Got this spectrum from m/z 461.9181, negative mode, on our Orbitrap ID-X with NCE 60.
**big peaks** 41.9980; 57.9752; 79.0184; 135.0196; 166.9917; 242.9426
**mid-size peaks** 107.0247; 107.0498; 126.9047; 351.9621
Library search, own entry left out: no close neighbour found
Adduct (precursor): [M+Cl]-
What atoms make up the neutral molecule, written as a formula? C14H10IN3O3S
Assigned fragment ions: 166.9917 C6H3N2O2S-, 135.0196 C6H3N2O2-, 57.9752 CNS-
Top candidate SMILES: O=C(CSc1nnc(-c2ccco2)o1)Nc1ccc(I)cc1
